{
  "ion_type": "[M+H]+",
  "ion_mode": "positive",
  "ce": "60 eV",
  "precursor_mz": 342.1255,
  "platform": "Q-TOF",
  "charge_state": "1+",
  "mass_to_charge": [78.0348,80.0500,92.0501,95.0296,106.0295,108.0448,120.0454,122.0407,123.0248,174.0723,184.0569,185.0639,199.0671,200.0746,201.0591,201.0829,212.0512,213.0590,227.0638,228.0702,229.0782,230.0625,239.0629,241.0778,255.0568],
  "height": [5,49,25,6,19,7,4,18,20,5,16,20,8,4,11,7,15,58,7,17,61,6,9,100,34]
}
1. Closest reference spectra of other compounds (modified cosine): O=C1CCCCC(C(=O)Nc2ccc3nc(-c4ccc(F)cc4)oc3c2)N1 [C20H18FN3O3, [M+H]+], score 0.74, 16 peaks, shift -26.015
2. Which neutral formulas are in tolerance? C18H16FN3O3 (+1.9 ppm), C13H22F3N3S2 (-7.3 ppm), C15H17F6NO (-9.4 ppm); 65 CHNOPSFCl formulas within 10 ppm
3. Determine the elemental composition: C18H16FN3O3
4. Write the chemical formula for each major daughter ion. 241.0778 C14H10FN2O+, 229.0782 C13H10FN2O+, 213.0590 C13H8FNO+
5. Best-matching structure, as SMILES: c1(NC(=O)CNC(=O)CC)ccc2nc(-c3ccc(F)cc3)oc2c1
